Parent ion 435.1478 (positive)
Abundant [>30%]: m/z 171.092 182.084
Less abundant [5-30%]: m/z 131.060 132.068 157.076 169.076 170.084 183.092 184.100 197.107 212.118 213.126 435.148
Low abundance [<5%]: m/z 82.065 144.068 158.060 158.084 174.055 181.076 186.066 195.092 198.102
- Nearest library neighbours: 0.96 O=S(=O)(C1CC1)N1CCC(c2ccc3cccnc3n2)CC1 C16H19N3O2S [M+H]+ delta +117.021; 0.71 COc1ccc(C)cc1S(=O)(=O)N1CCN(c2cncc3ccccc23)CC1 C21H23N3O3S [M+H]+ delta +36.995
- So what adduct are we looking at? [M+H]+
- Candidate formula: C23H22N4O3S
- Assign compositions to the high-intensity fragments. 212.118 C13H14N3+, 183.092 C12H11N2+, 171.092 C11H11N2+, 157.076 C10H9N2+, 131.060 C8H7N2+
- What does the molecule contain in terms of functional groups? sulfonamide, benzene ring, pyridine, piperidine
- Best-matching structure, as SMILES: Cc1nc(-c2ccc(S(=O)(=O)N3CCC(c4ccc5cccnc5n4)CC3)cc2)co1
- Instrument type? Orbitrap ID-X
- Energy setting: NCE 45%
